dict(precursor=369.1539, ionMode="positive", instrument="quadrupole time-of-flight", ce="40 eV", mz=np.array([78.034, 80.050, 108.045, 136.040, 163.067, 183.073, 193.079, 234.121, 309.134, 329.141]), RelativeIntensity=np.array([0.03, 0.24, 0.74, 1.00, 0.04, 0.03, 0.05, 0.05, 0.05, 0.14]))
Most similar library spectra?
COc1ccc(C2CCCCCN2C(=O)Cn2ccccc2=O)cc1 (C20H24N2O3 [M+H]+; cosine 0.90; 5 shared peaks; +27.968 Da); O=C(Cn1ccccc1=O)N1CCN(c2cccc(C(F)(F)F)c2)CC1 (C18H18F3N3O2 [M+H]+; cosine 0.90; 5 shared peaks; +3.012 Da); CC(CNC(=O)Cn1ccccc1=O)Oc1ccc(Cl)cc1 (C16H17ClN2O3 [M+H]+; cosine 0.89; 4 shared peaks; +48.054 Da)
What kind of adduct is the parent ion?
[M+H]+
Formula:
C17H19F3N4O2
Which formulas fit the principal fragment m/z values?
329.141 C17H18FN4O2+, 309.134 C17H17N4O2+, 234.121 C10H15F3N3+, 163.067 C9H8FN2+, 136.040 C7H6NO2+, 108.045 C6H6NO+, 80.050 C5H6N+
Molecular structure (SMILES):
CN(CC1CCc2nc(C(F)(F)F)cn2C1)C(=O)Cn1ccccc1=O
